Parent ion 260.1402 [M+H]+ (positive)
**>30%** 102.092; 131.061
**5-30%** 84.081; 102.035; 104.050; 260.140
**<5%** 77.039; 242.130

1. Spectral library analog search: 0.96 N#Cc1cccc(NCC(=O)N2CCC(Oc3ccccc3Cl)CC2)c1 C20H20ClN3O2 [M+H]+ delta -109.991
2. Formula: C14H17N3O2
3. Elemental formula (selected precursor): C14H18N3O2+
4. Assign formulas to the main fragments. 242.130 C14H16N3O+, 131.061 C8H7N2+, 104.050 C7H6N+, 102.092 C5H12NO+, 102.035 C7H4N+, 84.081 C5H10N+, 77.039 C6H5+
5. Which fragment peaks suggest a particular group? 77.039 = phenyl
6. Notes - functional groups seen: amide; alcohol; aniline nitrogen; nitrile; benzene ring; pyrrolidine
7. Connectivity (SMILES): C(=O)(CNc1ccc(C#N)cc1)N1CCCC1CO
8. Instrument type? Bruker timsTOF Pro 2
9. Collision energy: 20/40/60 eV combined
10. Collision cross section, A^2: 165.7
